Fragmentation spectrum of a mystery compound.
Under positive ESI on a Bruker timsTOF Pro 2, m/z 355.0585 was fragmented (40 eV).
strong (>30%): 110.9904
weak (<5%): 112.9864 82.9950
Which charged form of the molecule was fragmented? [M+H]+. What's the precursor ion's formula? C15H16FN2O3S2+. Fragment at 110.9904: C5H3OS+. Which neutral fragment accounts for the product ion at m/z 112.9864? C10H14N2O3S. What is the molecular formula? C15H15FN2O3S2. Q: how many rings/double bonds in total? 9. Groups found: amide; sulfonamide; benzene ring; piperazine; thiophene; aryl fluoride. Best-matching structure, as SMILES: O=C(c1ccsc1)N1CCN(S(=O)(=O)c2ccc(F)cc2)CC1.
